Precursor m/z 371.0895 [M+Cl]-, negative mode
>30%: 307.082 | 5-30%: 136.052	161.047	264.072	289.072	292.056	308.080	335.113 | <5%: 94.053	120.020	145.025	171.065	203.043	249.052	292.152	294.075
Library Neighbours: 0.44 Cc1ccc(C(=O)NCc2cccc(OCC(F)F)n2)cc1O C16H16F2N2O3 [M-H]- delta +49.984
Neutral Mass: 336.1198
Formula: C16H15F3N4O
Groups: amide; benzene ring; pyrimidine; trifluoromethyl
Name: 4-amino-N-{1-[3-(trifluoromethyl)phenyl]cyclobutyl}pyrimidine-5-carboxamide
Smiles: n1cncc(C(=O)NC2(c3cccc(C(F)(F)F)c3)CCC2)c1N
Instrument: Bruker timsTOF Pro 2
Collision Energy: 40 eV
Ccs: 256.8
